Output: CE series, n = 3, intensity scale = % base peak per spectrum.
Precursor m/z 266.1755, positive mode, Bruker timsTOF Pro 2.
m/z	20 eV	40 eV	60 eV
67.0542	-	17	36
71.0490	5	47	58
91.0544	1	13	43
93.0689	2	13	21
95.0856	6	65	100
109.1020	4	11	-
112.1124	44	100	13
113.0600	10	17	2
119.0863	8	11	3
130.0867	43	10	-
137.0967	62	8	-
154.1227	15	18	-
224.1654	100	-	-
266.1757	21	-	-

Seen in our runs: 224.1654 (C13H22NO2+) tops the low-energy scan, 95.0856 (C7H11+) tops the high-energy scan.
1. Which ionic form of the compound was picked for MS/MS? [M+H-NH3]+
2. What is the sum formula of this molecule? C15H26N2O3
3. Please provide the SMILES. NC(=O)CC(NC(=O)CC1CCCO1)C1CCCCC1
